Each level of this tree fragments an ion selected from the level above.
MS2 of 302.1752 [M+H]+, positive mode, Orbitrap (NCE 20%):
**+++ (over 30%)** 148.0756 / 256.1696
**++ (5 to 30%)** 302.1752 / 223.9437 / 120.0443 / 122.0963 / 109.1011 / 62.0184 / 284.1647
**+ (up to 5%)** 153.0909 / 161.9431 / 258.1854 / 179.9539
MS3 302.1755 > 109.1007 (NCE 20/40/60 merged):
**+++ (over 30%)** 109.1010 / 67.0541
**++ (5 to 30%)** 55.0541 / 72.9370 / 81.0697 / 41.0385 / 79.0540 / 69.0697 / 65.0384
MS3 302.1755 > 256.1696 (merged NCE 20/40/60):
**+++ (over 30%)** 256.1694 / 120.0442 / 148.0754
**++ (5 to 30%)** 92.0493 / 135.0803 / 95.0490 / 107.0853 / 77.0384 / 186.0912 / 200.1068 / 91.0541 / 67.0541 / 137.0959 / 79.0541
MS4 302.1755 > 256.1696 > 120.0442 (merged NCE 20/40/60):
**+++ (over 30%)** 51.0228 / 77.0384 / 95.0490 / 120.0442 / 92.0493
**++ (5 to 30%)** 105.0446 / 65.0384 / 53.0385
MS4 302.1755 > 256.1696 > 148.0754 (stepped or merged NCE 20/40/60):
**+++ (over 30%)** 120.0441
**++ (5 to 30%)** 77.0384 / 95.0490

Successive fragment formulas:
C18H24NO3+ -(C10H11NO3)-> C8H13+
C18H24NO3+ -(CH2O2)-> C17H22NO+ -(C10H16)-> C7H6NO+
C18H24NO3+ -(CH2O2)-> C17H22NO+ -(C8H12)-> C9H10NO+
Proposed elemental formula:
C18H23NO3
Canonical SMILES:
CCN(C(=O)C12CCC(C)(C(=O)O1)C2(C)C)c1ccccc1
